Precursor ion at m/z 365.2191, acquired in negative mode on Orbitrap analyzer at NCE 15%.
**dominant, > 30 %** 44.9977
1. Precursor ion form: [M+HCOO]-
2. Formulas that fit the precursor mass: C17H28N4O2 (-1.0 ppm), C12H29ClN8 (+1.6 ppm), C14H29FN4O3 (-4.6 ppm); 7 CHNOPSFCl formulas within 5 ppm
3. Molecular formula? C17H28N4O2
4. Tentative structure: CC(O)c1cn(C2CN(C(=O)CCCC3CCCCC3)C2)nn1
